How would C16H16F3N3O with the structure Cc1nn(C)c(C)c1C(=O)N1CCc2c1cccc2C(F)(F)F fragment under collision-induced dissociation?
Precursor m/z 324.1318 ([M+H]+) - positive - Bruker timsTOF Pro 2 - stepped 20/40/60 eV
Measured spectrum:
137.071(32), 166.047(15), 176.031(30), 186.053(6), 196.037(35), 214.048(23), 324.133(100)
